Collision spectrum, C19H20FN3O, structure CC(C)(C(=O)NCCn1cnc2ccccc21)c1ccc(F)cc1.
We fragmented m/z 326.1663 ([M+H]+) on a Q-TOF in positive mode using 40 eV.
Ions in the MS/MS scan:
#Mass,rel_int [%]
72.045,38
109.045,18
112.076,10
119.062,17
137.077,80
188.107,4
193.091,11
208.114,100
